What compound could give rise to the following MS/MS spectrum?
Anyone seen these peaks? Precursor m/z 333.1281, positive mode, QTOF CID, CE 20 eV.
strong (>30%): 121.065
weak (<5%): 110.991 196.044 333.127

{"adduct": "[M+H]+", "formula": "C17H20N2O3S", "name": "N-[(4-methoxyphenyl)methyl]-4-[(thiophen-2-yl)formamido]butanamide", "smiles": "COc1ccc(CNC(=O)CCCNC(=O)c2cccs2)cc1"}
